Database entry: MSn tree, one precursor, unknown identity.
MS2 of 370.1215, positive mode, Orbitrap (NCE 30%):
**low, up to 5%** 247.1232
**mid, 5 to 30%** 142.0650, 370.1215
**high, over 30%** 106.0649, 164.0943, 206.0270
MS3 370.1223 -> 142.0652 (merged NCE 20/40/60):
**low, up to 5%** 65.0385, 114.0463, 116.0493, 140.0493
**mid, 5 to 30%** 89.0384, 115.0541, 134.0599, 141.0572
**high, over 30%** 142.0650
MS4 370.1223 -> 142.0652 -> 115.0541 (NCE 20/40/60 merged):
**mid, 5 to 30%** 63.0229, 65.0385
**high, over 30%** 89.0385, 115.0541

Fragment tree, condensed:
C19H20N3O3S+ -(C9H12N2O3S)-> C10H8N+ -(CHN)-> C9H7+
Question: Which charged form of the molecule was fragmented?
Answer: [M+H]+
Question: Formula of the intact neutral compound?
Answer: C19H19N3O3S
Question: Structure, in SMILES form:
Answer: C(C(=O)NC)c1ccc(NS(=O)(=O)c2c(C)ccc3cccnc23)cc1
